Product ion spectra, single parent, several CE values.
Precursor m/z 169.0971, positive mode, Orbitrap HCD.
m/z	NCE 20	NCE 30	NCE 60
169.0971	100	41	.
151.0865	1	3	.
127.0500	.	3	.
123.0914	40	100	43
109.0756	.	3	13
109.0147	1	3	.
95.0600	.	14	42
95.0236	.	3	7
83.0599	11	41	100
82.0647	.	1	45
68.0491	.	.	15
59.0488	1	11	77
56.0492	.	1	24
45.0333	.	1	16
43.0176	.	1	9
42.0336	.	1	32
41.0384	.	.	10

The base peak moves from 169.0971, C8H13N2O2+, at the lowest energy to 83.0599, C4H7N2+, at the highest.
1. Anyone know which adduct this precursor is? [M+H]+
2. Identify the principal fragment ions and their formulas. 123.0914 C7H11N2+, 109.0756 C6H9N2+, 95.0600 C5H7N2+, 83.0599 C4H7N2+, 59.0488 C3H7O+, 45.0333 C2H5O+, 41.0384 C3H5+
3. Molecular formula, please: C8H12N2O2
4. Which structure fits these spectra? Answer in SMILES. n1cc(C(C)(C)C(=O)O)cn1C
5. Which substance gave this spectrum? 2-methyl-2-(1-methyl-1H-pyrazol-4-yl)propanoic acid
